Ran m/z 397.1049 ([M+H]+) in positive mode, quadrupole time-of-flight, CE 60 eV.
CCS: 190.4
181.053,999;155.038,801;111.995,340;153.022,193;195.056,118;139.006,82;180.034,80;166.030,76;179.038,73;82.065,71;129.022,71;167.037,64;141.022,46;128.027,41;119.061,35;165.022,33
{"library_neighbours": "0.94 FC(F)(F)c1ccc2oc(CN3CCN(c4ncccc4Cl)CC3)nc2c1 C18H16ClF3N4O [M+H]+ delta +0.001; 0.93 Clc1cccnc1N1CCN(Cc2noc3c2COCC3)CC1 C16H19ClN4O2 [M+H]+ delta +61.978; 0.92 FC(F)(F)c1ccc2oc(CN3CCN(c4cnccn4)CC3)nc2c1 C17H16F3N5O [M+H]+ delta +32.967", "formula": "C18H16ClF3N4O", "precursor_ion": "C18H17ClF3N4O+", "smiles": "FC(F)(F)c1ccc2oc(CN3CCN(c4ccc(Cl)cn4)CC3)nc2c1", "name": "2-{[4-(5-chloropyridin-2-yl)piperazin-1-yl]methyl}-5-(trifluoromethyl)-1,3-benzoxazole"}
